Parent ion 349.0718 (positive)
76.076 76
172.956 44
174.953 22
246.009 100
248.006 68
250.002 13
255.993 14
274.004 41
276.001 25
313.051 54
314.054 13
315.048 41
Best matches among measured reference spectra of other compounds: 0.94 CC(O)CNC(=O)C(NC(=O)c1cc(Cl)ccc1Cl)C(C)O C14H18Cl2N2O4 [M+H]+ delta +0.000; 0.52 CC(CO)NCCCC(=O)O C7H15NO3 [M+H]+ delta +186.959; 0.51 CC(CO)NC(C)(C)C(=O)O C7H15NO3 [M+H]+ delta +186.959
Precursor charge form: [M+H]+
Predicted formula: C14H18Cl2N2O4
Annotate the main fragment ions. 313.051 C14H15Cl2N2O2+, 274.004 C11H10Cl2NO3+, 246.009 C10H10Cl2NO2+, 172.956 C7H3Cl2O+, 76.076 C3H10NO+
Suggested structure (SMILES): C(C)(O)C(NC(=O)c1cc(Cl)ccc1Cl)C(=O)NC(C)CO
Instrument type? Bruker timsTOF Pro 2
Energy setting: 20 eV
CCS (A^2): 178.9
